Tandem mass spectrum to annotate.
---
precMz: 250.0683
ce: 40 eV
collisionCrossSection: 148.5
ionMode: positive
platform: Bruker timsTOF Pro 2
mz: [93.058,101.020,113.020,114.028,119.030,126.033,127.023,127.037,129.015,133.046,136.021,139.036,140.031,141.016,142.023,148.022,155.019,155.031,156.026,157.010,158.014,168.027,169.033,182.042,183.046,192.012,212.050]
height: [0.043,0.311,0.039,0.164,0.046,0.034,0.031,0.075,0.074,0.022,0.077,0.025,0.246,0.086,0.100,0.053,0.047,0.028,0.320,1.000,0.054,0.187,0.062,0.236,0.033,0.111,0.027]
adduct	[M+H]+
formula	C13H9F2NO2
groups	amide; phenol; benzene ring; aryl fluoride; alkyne
smiles	C#CCN(CC#C)C(=O)c1c(O)cc(F)cc1F
